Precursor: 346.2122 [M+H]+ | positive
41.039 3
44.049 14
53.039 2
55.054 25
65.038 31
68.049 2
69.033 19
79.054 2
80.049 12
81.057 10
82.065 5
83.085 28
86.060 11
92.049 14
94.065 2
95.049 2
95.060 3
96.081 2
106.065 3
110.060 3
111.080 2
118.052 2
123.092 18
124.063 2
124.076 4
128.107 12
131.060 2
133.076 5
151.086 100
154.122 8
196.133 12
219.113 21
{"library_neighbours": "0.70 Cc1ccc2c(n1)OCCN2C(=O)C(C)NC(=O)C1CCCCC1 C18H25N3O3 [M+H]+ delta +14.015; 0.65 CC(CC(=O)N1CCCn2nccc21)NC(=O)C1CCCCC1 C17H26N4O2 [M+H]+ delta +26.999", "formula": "C19H27N3O3", "fragments": "219.113 C12H15N2O2+; 151.086 C8H11N2O+; 123.092 C7H11N2+; 92.049 C6H6N+; 83.085 C6H11+; 69.033 C4H5O+; 65.038 C5H5+; 55.054 C4H7+", "groups": "amide, pyridine", "smiles": "C1CCCCC1C(=O)NC(C)CC(=O)N1CCOc2ncc(C)cc21", "instrument": "Orbitrap ID-X, MSn scans merged into one pseudo-MS2", "collision_energy": "NCE 20/30/40/60 merged"}
